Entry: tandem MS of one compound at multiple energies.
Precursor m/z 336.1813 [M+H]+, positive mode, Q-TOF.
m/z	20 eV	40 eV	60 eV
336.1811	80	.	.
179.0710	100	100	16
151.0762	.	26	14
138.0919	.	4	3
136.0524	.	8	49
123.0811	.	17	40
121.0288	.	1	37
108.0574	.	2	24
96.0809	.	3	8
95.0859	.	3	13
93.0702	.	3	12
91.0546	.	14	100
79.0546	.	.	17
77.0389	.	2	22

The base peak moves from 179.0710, C10H11O3+, at the lowest energy to 91.0546, C7H7+, at the highest.
Q: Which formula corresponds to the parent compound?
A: C18H25NO5
Q: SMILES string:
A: COc1cc(C(=O)N2CCCC(CCC(=O)O)C2)cc(OC)c1C
